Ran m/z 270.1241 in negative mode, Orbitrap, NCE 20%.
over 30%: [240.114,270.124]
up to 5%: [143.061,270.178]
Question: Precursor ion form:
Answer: [M-H]-
Question: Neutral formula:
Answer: C15H17N3O2
Question: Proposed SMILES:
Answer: CC1(CNC(=O)c2cnc(-c3ccccc3)[nH]2)COC1
